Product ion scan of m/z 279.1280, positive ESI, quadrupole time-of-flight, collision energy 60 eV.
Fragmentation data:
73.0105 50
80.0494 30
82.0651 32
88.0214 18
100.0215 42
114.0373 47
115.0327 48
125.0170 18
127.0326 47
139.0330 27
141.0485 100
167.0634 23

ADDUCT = [M+H]+
FORMULA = C13H18N4OS
SMILES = Cc1csc(N2CCN(Cc3cc(C)on3)CC2)n1
NAME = 1-[(5-methyl-1,2-oxazol-3-yl)methyl]-4-(4-methyl-1,3-thiazol-2-yl)piperazine
